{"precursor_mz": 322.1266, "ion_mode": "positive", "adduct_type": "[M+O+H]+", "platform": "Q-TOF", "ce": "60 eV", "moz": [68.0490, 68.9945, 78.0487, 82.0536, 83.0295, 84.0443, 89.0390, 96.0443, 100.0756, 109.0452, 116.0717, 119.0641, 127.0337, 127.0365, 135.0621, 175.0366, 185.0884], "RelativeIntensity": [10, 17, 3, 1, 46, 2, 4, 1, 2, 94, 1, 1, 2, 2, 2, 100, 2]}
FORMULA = C14H18F3NO3
GROUPS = alcohol, methoxy, tertiary amine, benzene ring, pyrrolidine, trifluoromethyl
SMILES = COC1CC(CO)N(Cc2cccc(OC(F)(F)F)c2)C1
